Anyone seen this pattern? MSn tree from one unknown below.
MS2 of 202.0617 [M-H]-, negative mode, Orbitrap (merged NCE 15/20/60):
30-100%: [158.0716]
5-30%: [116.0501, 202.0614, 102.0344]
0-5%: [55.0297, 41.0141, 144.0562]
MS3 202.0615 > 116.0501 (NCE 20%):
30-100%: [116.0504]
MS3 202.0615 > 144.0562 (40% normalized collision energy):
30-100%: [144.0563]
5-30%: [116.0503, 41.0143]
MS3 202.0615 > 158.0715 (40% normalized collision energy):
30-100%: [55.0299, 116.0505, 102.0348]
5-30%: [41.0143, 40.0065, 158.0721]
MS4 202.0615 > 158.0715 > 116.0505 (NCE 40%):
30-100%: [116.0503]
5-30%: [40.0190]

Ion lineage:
C10H8N3O2- -(C2H2O2)-> C8H6N3-
C10H8N3O2- -(CO2)-> C9H8N3- -(CH2N2)-> C8H6N-
Formula: C10H9N3O2
Report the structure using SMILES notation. O=C(O)Cn1cnc(-c2ccccc2)n1
